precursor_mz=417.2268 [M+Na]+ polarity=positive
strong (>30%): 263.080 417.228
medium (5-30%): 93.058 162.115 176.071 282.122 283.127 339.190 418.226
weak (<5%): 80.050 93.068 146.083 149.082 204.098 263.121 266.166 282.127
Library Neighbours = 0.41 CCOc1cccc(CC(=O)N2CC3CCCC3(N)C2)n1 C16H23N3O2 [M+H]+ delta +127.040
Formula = C23H30N4O2
Fragments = 263.080 C14H12N2NaO2+, 162.115 C10H14N2+, 93.058 C6H7N+
Rdbe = 11
Smiles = CN1CCCC2(CCN(C(=O)NCc3ccc(Cn4ccccc4=O)cc3)C2)C1
Name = 7-methyl-N-({4-[(2-oxo-1,2-dihydropyridin-1-yl)methyl]phenyl}methyl)-2,7-diazaspiro[4.5]decane-2-carboxamide
Instrument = Bruker timsTOF Pro 2
Collision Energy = 40 eV
Ccs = 198.7
